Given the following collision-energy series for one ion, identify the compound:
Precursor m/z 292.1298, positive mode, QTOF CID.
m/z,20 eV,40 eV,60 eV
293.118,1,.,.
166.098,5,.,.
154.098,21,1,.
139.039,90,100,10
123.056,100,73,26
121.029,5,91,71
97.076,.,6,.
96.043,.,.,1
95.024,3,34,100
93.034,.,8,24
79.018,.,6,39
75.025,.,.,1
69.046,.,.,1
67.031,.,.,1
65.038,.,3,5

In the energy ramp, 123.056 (C6H7N2O+) starts as the base peak and 95.024 (C4H3N2O+) ends as it.
{"adduct": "[M+H]+", "fragments": "154.098 C7H12N3O+; 139.039 C7H7O3+; 123.056 C6H7N2O+; 121.029 C7H5O2+; 95.024 C4H3N2O+; 93.034 C6H5O+; 79.018 C5H3O+", "formula": "C14H17N3O4", "smiles": "CCn1cc(C(=O)N(C)Cc2cc(C(=O)O)c(C)o2)cn1"}
